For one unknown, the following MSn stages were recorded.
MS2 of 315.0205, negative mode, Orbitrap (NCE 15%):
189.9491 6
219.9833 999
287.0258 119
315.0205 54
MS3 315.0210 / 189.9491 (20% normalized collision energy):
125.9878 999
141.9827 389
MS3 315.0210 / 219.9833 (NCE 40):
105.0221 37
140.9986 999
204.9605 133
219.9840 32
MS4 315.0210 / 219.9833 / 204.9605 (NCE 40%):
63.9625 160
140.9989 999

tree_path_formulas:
C12H12ClN2O4S-, minus C6H9N2O gives C6H3ClO3S-
C12H12ClN2O4S-, minus C5H5NO gives C7H7ClNO3S-, minus CH3 gives C6H4ClNO3S-
Note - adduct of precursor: [M-H]-. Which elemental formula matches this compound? C12H13ClN2O4S. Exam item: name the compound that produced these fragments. 3-chloro-4-methoxy-N-[2-(1,2-oxazol-4-yl)ethyl]benzene-1-sulfonamide. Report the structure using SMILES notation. COc1ccc(S(=O)(=O)NCCc2cnoc2)cc1Cl.
